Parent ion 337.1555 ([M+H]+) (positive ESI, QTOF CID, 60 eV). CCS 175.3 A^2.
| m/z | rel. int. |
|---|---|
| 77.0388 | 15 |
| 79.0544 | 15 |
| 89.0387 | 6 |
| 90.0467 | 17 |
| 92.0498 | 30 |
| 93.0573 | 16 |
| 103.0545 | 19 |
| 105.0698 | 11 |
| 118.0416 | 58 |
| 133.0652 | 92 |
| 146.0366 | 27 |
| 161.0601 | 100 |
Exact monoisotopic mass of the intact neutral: 336.1474
Neutral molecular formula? C20H20N2O3
Identify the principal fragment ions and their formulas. 161.0601 C10H9O2+; 133.0652 C9H9O+; 118.0416 C8H6O+
Write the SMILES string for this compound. COc1ccc2c(CC(=O)N(Cc3cccnc3)C3CC3)coc2c1
Which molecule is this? N-cyclopropyl-2-(6-methoxy-1-benzofuran-3-yl)-N-[(pyridin-3-yl)methyl]acetamide
